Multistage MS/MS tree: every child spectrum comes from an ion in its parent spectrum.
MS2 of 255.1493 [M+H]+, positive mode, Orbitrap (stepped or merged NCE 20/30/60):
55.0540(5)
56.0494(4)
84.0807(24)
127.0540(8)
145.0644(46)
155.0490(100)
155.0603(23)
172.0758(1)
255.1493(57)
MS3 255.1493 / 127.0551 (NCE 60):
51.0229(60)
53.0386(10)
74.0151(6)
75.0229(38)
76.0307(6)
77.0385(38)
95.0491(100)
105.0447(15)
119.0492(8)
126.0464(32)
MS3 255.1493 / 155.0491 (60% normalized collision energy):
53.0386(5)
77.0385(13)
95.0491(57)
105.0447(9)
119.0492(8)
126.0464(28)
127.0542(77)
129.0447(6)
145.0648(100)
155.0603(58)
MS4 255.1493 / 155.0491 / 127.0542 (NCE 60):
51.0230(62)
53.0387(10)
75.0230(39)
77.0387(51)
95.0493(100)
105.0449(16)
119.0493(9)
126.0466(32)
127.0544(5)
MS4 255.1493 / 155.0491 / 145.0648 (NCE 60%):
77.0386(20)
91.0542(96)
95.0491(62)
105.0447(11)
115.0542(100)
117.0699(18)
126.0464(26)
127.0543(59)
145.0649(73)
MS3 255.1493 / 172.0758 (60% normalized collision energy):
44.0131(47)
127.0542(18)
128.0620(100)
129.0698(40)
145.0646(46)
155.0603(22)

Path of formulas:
C16H19N2O+, minus C6H12N2O gives C10H7+
C16H19N2O+, minus C5H12N2 gives C11H7O+, minus CO gives C10H7+
C16H19N2O+, minus C5H9N gives C11H10NO+
FORMULA	C16H18N2O
SMILES	O=C(NC1CCNCC1)c1ccc2ccccc2c1
